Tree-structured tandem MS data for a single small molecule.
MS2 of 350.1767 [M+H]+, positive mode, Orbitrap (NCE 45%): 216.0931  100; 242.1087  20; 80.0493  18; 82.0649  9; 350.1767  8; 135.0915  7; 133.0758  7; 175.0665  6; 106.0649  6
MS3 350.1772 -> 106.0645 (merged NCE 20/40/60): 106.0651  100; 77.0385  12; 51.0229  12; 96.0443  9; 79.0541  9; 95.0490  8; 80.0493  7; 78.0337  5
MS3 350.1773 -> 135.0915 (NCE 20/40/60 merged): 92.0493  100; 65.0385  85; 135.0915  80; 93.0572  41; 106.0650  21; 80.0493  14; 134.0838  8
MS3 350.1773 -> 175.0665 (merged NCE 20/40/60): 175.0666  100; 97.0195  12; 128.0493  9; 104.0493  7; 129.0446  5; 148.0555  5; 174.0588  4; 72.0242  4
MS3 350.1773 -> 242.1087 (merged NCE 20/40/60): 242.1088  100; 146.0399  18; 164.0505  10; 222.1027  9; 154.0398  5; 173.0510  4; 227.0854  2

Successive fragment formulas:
C20H21FN5+ -(C13H13FN4)-> C7H8N+
C20H21FN5+ -(C12H10FN3)-> C8H11N2+
C20H21FN5+ -(C10H13N3)-> C10H8FN2+
C20H21FN5+ -(C6H8N2)-> C14H13FN3+
1. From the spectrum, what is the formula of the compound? C20H20FN5
2. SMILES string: N1(c2ncnc(-c3ccccc3)c2F)CCN(Cc2ccncc2)CC1
